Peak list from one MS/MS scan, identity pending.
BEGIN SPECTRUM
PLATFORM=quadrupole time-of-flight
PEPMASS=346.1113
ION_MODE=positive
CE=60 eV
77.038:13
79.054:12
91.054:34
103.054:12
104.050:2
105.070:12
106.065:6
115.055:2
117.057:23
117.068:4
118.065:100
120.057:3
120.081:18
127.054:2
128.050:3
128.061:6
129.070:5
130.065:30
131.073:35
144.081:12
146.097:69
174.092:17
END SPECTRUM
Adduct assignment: [M+H]+
Assigned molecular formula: C18H19NO4S
Q: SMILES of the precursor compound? O(c1ccc(S(C)(=O)=O)cc1)C(C)C(=O)N1CCc2ccccc21
